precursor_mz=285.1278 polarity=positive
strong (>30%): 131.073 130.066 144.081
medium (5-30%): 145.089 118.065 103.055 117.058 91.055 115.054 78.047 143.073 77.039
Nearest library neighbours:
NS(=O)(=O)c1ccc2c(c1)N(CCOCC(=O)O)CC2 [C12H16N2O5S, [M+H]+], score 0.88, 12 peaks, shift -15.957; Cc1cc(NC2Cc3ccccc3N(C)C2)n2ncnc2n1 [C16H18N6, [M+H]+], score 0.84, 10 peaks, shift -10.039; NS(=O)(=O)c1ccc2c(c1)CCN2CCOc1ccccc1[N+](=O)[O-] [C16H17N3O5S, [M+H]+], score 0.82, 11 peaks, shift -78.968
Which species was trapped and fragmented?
[M+H]+
What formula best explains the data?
C13H20N2O3S
What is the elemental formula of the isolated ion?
C13H21N2O3S+
Functional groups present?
methoxy; aniline nitrogen; sulfonamide; benzene ring
Structure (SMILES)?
COCCN1CCc2ccc(S(=O)(=O)N(C)C)cc21
Instrument:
Bruker timsTOF Pro 2
Collision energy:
60 eV
Collision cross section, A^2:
167.5
